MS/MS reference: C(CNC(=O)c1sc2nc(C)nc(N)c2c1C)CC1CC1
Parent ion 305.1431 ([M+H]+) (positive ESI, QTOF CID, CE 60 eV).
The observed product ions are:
93.046 0.09; 105.045 0.11; 110.007 0.25; 136.022 0.38; 137.018 1.00; 139.033 0.09; 148.010 0.14 "C7H4N2S+"; 151.033 0.08;
163.033 0.73 "C8H7N2S+"; 165.013 0.16; 178.044 0.46 "C8H8N3S+"; 206.040 0.11 "C9H8N3OS+"
Collision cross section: 181.7
